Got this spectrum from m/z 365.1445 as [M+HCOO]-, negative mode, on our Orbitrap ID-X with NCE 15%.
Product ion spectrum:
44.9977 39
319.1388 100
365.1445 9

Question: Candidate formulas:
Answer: C13H19F3N4O2 (+0.9 ppm), C18H22ClFN2 (+2.3 ppm), C10H21ClN8O2 (-4.1 ppm); 17 CHNOPSFCl formulas within 5 ppm
Question: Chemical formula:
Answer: C13H19F3N4O2
Question: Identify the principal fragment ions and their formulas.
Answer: 319.1388 C13H18F3N4O2-
Question: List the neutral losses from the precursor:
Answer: CH2O2 (formic acid from the adduct) to 319.1388
Question: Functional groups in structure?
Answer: urea; pyrazole; trifluoromethyl
Question: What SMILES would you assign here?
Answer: CC1(C)CC(NC(=O)Nc2cnn(CC(F)(F)F)c2)CCO1
